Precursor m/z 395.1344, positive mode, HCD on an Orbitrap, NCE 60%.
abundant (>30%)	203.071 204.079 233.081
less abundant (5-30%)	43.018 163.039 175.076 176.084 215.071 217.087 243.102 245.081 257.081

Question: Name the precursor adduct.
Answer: [M+H]+
Question: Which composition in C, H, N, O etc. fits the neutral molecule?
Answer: C19H22O9
Question: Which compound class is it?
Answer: Carbohydrates and carbohydrate conjugates
Question: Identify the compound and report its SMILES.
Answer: CC(=O)Cc1cc(=O)c2c(C)cc(O)c(C3OC(CO)C(O)C(O)C3O)c2o1
Question: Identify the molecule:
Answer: Aloeresin B
